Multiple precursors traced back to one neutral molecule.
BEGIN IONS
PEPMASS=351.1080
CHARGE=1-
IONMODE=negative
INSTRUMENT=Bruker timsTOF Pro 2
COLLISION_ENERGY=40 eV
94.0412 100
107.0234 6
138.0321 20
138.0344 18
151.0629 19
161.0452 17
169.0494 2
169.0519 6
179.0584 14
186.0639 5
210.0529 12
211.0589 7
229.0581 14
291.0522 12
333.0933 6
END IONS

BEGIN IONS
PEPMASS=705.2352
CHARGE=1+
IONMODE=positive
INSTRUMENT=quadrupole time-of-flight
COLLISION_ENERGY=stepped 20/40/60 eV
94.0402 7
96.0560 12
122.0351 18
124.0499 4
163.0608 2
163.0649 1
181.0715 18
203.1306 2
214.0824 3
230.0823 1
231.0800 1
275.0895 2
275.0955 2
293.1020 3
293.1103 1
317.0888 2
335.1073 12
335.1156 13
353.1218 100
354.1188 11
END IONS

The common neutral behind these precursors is 352.1153 from 351.1080 as [M-H]-, 352.1140 from 705.2352 as [2M+H]+.
FORMULA: C16H15F3N4O2
FRAGMENTS: from the [M-H]- precursor, 210.0529 C11H7F3N-; 179.0584 C7H7N4O2-; 161.0452 C7H5N4O-; 151.0629 C6H7N4O-; 94.0412 C4H4N3-
SMILES: Nc1nccnc1C(=O)N1CC(O)CC1c1cccc(C(F)(F)F)c1
NAME: 1-(3-aminopyrazine-2-carbonyl)-5-[3-(trifluoromethyl)phenyl]pyrrolidin-3-ol
